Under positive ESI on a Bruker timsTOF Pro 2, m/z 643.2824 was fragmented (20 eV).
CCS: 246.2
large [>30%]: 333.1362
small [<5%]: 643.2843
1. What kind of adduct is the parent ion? [2M+Na]+
2. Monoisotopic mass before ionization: 310.1463
3. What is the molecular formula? C14H22N4O2S
4. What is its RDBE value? 6
